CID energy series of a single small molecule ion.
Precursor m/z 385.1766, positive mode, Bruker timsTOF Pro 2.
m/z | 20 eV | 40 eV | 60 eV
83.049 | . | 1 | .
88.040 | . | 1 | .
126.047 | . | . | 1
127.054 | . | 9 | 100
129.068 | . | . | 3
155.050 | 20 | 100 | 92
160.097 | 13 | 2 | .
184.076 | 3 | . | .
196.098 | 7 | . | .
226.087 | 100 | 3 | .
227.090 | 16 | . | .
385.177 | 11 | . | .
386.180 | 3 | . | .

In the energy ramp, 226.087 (C14H12NO2+) starts as the base peak and 127.054 (C10H7+) ends as it.
adduct: [M+H]+
fragments: 226.087 C14H12NO2+, 160.097 C7H14NO3+, 155.050 C11H7O+, 127.054 C10H7+
formula: C21H24N2O5
smiles: O=C(O)CN(C(=O)CCNC(=O)c1ccc2ccccc2c1)C1CCOCC1
